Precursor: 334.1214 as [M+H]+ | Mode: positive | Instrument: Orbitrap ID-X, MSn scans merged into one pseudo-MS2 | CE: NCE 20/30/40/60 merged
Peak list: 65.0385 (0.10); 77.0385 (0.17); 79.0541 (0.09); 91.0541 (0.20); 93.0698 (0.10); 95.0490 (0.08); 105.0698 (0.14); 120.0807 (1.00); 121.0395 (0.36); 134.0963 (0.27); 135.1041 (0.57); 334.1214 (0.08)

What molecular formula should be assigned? C16H19N3O3S
Which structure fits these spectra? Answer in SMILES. c1cc(C)c(N(CC(=O)Nc2cccnc2)S(C)(=O)=O)cc1C
Compound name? 2-[2,5-dimethyl(methylsulfonyl)anilino]-N-(3-pyridinyl)acetamide
